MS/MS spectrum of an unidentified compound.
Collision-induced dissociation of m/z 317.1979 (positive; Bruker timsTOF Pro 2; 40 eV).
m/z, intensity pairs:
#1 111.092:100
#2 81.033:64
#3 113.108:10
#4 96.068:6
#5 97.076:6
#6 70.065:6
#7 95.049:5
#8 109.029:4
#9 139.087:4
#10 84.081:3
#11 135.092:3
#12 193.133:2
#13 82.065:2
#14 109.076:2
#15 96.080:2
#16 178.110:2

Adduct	[M+H]+
Formula	C17H24N4O2
Smiles	Cc1cc(C)n(Cc2ccc(C(=O)N3CCN(C)CC3C)o2)n1
